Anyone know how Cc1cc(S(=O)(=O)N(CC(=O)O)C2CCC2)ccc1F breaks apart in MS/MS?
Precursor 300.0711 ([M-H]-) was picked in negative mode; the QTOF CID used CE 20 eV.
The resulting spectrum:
{m/z = 109.045, height = 5; m/z = 173.008, height = 100; m/z = 242.065, height = 9; m/z = 300.070, height = 12}
Ion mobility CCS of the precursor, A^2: 175.6
